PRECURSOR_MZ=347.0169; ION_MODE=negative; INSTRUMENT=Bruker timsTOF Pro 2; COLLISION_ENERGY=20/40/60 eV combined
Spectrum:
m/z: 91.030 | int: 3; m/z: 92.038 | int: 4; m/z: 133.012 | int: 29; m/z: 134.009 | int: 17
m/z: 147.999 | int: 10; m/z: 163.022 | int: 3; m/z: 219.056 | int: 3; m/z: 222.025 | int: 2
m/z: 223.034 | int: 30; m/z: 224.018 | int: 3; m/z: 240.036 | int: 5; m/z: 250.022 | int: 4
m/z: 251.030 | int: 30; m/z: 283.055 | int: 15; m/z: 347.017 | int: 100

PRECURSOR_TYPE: [M-H]-. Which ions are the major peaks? 147.999 C8H4OS-, 133.012 C8H5S-, 92.038 C5H4N2-. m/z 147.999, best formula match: C8H4OS-. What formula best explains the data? C15H12N2O4S2. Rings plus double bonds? 11. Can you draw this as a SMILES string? COC(=O)c1sc2ccccc2c1S(=O)(=O)Nc1cccnc1.
